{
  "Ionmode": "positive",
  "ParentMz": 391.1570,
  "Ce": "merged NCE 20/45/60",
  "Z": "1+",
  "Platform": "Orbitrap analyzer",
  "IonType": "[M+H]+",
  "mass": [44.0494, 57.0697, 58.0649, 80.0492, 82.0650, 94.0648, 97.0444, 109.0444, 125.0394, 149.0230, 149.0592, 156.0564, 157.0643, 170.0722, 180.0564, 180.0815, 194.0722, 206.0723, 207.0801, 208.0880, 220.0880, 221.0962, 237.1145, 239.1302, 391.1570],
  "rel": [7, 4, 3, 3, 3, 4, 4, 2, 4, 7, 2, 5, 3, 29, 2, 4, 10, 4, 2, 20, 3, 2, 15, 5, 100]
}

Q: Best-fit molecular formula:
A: C19H20F2N4O3
Q: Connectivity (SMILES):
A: Cc1nc(N2CC3CN(C(=O)COc4ccccc4F)CC3C2)[nH]c(=O)c1F
